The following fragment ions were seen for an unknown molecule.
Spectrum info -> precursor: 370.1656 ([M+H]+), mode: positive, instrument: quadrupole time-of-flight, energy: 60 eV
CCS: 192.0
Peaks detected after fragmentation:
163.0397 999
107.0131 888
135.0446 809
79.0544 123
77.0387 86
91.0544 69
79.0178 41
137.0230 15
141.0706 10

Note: [M+H]+ assumed; M = 370.1656 - 1.0073 = 369.1583 Da.
Of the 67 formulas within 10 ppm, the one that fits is C21H23NO5 (+1.9 ppm, RDBE 11).
Explained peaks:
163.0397 C9H7O3+, loss of C12H17NO2
135.0446 C8H7O2+, loss of C13H17NO3
107.0131 C6H3O2+, loss of C15H21NO3
91.0544 C7H7+, loss of C14H17NO5; benzyl/tropylium
79.0544 C6H7+, loss of C15H17NO5
79.0178 C5H3O+, loss of C16H21NO4
77.0387 C6H5+, loss of C15H19NO5; phenyl
Assigned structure CC(C)N(Cc1ccccc1)C(=O)COC(=O)c1ccc2c(c1)OCCO2; molecular formula C21H23NO5.
